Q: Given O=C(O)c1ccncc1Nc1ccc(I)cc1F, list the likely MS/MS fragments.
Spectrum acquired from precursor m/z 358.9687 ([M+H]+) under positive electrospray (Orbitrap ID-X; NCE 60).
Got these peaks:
78.034	9
159.048	4
167.061	2
168.068	4
186.059	61
187.043	6
187.067	17
188.075	39
213.046	6
214.054	100
220.065	9
232.065	7
